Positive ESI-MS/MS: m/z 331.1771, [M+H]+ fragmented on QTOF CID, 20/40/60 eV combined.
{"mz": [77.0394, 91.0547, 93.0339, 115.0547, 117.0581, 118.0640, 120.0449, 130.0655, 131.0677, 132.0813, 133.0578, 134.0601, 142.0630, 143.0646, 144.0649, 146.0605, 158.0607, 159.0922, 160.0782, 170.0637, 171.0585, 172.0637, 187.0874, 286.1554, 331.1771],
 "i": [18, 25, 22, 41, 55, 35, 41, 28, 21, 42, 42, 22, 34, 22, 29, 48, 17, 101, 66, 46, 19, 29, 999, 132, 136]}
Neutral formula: C17H22N4O3. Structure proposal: COc1ccccc1-n1nccc1CN1CC(OC)CC1C(N)=O.
